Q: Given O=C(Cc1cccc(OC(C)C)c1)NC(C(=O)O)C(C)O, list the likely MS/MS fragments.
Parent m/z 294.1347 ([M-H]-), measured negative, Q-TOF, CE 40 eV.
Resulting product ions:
74.024 (100, C2H4NO2-), 118.050 (46, C4H8NO3-), 106.042 (44, C7H6O-), 149.097 (14, C10H13O-), 144.045 (10, C9H6NO-), 132.021 (9, C8H4O2-), 133.029 (7, C8H5O2-), 163.063 (5), 175.076 (5, C11H11O2-), 232.098 (4, C13H14NO3-), 162.056 (2, C9H8NO2-), 119.050 (2, C8H7O-)
